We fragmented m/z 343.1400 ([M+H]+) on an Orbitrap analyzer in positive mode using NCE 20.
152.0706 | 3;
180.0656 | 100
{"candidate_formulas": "C17H18N4O4 (-0.2 ppm), C16H26Cl2F2O (-0.4 ppm), C12H18F4N4O3 (+3.6 ppm); 35 CHNOPSFCl formulas within 5 ppm", "formula": "C17H18N4O4", "fragments": "180.0656 C9H10NO3+, 152.0706 C8H10NO2+", "smiles": "Cc1cc(=O)c(OCC(=O)Nc2ccc3nc(CO)[nH]c3c2)cn1C"}
